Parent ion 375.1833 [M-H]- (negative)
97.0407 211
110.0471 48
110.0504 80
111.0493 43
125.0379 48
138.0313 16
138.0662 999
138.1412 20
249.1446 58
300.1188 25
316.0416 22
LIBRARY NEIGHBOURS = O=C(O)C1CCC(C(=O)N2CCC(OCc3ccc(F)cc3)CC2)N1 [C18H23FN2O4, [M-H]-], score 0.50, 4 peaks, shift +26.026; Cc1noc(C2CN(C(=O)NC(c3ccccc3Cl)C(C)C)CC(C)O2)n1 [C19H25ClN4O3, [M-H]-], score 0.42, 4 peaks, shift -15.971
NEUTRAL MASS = 376.1911
CANDIDATE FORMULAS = C15H24N10S (-0.1 ppm), C19H25FN4O3 (-1.3 ppm), C19H34ClO3P (-7.5 ppm); 71 CHNOPSFCl formulas within 10 ppm
FORMULA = C19H25FN4O3
GROUPS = urea; benzene ring; morpholine; aryl fluoride
SMILES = C1C(C)OC(c2nc(C)no2)CN1C(=O)NC(C)Cc1ccc(F)cc1C
INSTRUMENT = Bruker timsTOF Pro 2
COLLISION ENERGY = stepped 20/40/60 eV
CCS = 186.4
